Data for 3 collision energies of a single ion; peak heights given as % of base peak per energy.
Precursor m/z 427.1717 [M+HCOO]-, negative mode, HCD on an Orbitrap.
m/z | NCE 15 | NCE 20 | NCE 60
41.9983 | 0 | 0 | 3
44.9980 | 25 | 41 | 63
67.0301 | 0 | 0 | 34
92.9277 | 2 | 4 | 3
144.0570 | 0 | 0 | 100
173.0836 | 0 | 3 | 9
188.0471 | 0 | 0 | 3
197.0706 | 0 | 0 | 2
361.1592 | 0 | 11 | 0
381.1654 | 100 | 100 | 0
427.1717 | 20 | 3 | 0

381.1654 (C17H20F3N6O-) dominates at low energy and 144.0570 (C8H6N3-) at high energy.
Formula	C17H21F3N6O
Smiles	C1(CNC(=O)NCc2ccnc(-n3ccnc3)c2)CCN(CC(F)(F)F)C1
